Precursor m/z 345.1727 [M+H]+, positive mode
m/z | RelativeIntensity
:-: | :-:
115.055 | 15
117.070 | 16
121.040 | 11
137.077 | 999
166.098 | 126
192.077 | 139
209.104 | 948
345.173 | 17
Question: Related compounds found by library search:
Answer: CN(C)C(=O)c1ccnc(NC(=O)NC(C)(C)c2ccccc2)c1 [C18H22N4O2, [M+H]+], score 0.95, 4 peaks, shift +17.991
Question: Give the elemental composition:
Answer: C18H21FN4O2
Question: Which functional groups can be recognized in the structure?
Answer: amide, urea, benzene ring, pyridine, aryl fluoride
Question: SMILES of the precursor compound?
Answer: Cc1cc(F)ccc1C(C)NC(=O)Nc1ccc(C(=O)N(C)C)cn1
Question: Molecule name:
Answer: 6-({[(1R)-1-(4-fluoro-2-methylphenyl)ethyl]carbamoyl}amino)-N,N-dimethylpyridine-3-carboxamide
Question: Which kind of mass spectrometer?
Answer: Bruker timsTOF Pro 2
Question: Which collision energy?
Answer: 20 eV
Question: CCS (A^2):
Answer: 187.0
